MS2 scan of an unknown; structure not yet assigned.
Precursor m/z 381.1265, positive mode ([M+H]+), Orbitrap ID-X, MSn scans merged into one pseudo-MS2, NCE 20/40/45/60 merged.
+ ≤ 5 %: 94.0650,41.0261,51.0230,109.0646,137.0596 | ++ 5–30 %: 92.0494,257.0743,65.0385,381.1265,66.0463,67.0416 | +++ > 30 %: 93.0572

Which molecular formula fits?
C21H20N2O3S
Give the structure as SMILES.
c1cncc(CSc2ccc(NC(=O)COc3ccc(OC)cc3)cc2)c1
